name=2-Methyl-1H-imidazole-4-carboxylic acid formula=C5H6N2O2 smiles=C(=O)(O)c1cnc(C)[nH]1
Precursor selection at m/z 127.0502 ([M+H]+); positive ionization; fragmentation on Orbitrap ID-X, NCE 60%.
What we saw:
Product m/z|height
40.0181|7
41.0259|11
42.0337|4
54.0336|100
66.0335|77
81.0444|68
82.0284|6
109.0394|5
127.0499|54
